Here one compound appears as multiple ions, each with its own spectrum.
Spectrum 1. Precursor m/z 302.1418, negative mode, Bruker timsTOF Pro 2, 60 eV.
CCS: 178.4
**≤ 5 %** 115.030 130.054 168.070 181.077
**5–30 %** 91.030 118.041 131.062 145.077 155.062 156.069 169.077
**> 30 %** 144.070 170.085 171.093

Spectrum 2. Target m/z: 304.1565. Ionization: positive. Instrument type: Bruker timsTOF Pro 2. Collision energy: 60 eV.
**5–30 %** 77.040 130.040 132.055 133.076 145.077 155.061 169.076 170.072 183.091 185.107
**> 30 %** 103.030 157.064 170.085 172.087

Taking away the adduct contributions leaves 303.1491 from 302.1418 as [M-H]-; 303.1492 from 304.1565 as [M+H]+.
Question: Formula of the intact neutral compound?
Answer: C18H17N5
Question: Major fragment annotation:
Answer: from the [M-H]- precursor, 171.093 C11H11N2-; 170.085 C11H10N2-; 169.077 C11H9N2-; 145.077 C9H9N2-; 144.070 C9H8N2-
Question: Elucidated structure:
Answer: Cc1ccc2[nH]c(C3CCCN3c3ccc(C#N)cn3)nc2c1
